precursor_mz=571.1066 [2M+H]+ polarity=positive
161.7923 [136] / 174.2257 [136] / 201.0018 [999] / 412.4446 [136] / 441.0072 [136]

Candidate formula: C12H15NO3S2
What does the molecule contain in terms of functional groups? amide; sulfone; thioether; benzene ring
In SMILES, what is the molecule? CS(=O)(=O)c1ccc(SCC(=O)NCC=C)cc1
Known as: 2-[(4-methanesulfonylphenyl)sulfanyl]-N-(prop-2-en-1-yl)acetamide
Which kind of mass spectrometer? Bruker timsTOF Pro 2
Energy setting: 40 eV
CCS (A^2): 218.8
